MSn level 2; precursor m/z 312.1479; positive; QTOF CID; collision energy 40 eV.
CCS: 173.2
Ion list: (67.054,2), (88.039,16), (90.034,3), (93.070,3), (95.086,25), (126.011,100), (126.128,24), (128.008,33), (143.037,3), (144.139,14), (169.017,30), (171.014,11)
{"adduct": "[M+H]+", "formula": "C15H22ClN3O2", "groups": "alcohol; urea; pyridine; aryl chloride", "smiles": "CN(CC1CCCCC1O)C(=O)NCc1ccc(Cl)cn1"}
